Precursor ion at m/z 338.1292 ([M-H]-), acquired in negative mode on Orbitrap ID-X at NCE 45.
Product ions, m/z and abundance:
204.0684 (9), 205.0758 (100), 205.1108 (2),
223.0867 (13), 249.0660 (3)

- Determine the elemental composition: C22H17N3O
- Assigned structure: Cc1cccc(NC(=O)c2cc(-c3ccncc3)nc3ccccc23)c1
